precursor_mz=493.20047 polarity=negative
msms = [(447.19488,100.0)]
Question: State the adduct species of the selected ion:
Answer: [M+HCOO]-
Question: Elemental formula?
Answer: C24H25FN6O2
Question: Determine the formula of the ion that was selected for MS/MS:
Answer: C25H26FN6O4-
Question: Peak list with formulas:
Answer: 447.19488 C24H24FN6O2-
Question: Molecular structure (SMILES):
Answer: CC(C)Oc1ccc(C(=O)NCCn2ncc3c(NCc4ccc(F)cc4)ncnc32)cc1
Question: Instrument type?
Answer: Orbitrap ID-X
Question: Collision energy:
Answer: NCE 15%
